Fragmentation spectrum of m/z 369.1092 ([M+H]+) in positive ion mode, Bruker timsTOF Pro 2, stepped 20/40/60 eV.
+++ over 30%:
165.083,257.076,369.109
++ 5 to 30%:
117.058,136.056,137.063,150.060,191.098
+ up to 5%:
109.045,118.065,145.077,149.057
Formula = C17H18F2N2O3S
Fragments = 191.098 C11H12FN2+; 136.056 C8H7FN+; 118.065 C8H8N+; 109.045 C7H6F+
Diagnostic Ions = 109.045 = fluorobenzyl
Smiles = O=S1(=O)CCCN1c1ccc(F)c(NCCOc2ccccc2F)c1
